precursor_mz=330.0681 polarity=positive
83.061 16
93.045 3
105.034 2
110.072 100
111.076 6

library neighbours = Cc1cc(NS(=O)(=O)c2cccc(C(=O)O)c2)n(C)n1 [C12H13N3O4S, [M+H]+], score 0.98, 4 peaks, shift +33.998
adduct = [M+H]+
neutral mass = 329.0601
formula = C13H16ClN3O3S
smiles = COc1cc(C)c(S(=O)(=O)Nc2cc(C)nn2C)cc1Cl
instrument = Bruker timsTOF Pro 2
collision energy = 60 eV
ccs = 173.7
